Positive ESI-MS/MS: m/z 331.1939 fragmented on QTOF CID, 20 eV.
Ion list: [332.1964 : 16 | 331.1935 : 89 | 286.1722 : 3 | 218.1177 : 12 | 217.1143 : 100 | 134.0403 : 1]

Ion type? [M+H]+. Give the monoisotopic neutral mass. 330.1856. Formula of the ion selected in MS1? C18H24FN4O+. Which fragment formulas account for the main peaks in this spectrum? 217.1143 C13H14FN2+. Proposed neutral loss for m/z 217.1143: C5H10N2O. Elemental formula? C18H23FN4O. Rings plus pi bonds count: 9. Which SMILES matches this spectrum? N#Cc1ccc(CN2CCC(N3CCCC3C(N)=O)CC2)c(F)c1.
